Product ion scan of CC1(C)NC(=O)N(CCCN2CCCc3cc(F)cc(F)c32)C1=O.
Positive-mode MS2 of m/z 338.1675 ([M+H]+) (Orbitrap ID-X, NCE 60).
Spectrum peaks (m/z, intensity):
m/z 54.0339 intensité 204 C3H4N+
m/z 57.0700 intensité 109 C4H9+
m/z 58.0651 intensité 272 C3H8N+
m/z 69.0335 intensité 87 C4H5O+
m/z 70.0651 intensité 144 C4H8N+
m/z 84.0444 intensité 397 C4H6NO+
m/z 91.0542 intensité 37 C7H7+
m/z 98.0967 intensité 55 C6H12N+
m/z 110.0967 intensité 234 C7H12N+
m/z 113.0711 intensité 396 C5H9N2O+
m/z 121.0449 intensité 35 C8H6F+
m/z 126.0916 intensité 90 C7H12NO+
m/z 129.0704 intensité 66
m/z 138.0918 intensité 126 C8H12NO+
m/z 141.0517 intensité 97 C8H7F2+
m/z 141.0667 intensité 43 C6H9N2O2+
m/z 141.1025 intensité 1000 C7H13N2O+
m/z 169.0977 intensité 265 C8H13N2O2+
